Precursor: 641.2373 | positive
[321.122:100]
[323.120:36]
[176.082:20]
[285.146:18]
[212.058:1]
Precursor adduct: [2M+H]+. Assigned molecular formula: C14H17ClN6O. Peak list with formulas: 321.122 C14H18ClN6O+; 285.146 C14H17N6O+; 176.082 C9H10N3O+. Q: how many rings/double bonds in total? 9. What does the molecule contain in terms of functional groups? piperidine, aryl chloride. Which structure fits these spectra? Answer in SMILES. n1cc(N2CCC(c3nncn3C3CC3)CC2)c(Cl)c(=O)[nH]1. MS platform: Bruker timsTOF Pro 2. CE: stepped 20/40/60 eV. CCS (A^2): 231.5.
